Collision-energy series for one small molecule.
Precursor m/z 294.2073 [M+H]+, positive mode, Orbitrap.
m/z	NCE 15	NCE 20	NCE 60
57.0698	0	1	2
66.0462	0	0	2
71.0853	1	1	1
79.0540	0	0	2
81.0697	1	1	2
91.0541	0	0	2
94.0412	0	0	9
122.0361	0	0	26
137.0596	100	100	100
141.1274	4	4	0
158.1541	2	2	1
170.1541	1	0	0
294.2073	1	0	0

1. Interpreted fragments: 137.0596 C8H9O2+; 122.0361 C7H6O2+
2. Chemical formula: C17H27NO3
3. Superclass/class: Methoxyphenols
4. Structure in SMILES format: CCCCCCCCC(=O)NCc1ccc(O)c(OC)c1
5. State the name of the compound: Nonivamide
